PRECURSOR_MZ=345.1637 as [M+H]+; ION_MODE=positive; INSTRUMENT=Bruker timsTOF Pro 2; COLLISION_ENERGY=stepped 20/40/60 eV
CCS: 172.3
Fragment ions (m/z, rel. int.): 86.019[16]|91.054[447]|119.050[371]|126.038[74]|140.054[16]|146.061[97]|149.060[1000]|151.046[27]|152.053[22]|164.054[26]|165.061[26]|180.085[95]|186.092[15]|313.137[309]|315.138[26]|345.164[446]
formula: C19H24N2O2S
smiles: COCc1ccccc1C(=O)N1CCCC(c2nc(C)c(C)s2)C1
